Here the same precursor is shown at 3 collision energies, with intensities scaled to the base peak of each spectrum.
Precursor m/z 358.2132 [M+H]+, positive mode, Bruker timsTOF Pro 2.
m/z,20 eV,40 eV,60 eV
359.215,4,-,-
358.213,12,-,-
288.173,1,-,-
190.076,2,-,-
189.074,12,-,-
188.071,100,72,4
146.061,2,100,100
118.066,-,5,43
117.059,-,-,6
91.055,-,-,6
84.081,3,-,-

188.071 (C11H10NO2+) rules the low-energy spectrum, and 146.061 (C9H8NO+) rules the high-energy one.
{"formula": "C20H27N3O3", "smiles": "CC(=O)N1CCc2cc(C(=O)N3CCCC(NC(=O)C(C)C)C3)ccc21"}
